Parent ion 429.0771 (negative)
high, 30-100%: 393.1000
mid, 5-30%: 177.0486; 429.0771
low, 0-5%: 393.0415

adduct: [M+Cl]-
neutral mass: 394.1075
formula: C18H17F3N4OS
smiles: Cc1nn(CCNC(=O)c2ccc(C(F)(F)F)nc2)c(C)c1-c1ccsc1
instrument: Orbitrap ID-X
collision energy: NCE 20%
